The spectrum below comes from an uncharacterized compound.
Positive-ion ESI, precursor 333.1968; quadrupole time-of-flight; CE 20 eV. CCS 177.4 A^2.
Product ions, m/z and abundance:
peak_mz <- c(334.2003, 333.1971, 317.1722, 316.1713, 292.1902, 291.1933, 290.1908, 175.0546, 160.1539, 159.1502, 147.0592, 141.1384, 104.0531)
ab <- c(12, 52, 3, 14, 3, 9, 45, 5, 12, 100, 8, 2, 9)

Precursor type [M+H]+; M(neutral) = 333.1968 - 1.0073 = 332.1895 Da.
10 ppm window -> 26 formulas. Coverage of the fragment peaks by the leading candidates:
C9H23F3N8O2 -0.3 ppm, 76%
C22H24N2O +2.0 ppm, 75%
C14H25F5N2O +2.5 ppm, 75%
C14H28N4O3S +3.9 ppm, 82%
With C14H28N4O3S, the peak at m/z 104.0531 becomes C4H10NS+; with C9H23F3N8O2 it stays unassigned.
Note: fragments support C14H28N4O3S best. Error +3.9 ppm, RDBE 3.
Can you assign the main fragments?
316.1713 C14H26N3O3S+, loss of ammonia (H3N)
290.1908 C13H28N3O2S+, loss of isocyanic acid (CHNO)
159.1502 C8H19N2O+, loss of C6H10N2O2S
147.0592 C5H11N2OS+, loss of C9H18N2O2
104.0531 C4H10NS+, loss of C10H19N3O3
Identified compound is [(2S)-1-[4-(2-hydroxybutyl)piperazin-1-yl]-4-(methylsulfanyl)-1-oxobutan-2-yl]urea; C14H28N4O3S; CCC(O)CN1CCN(C(=O)C(CCSC)NC(N)=O)CC1
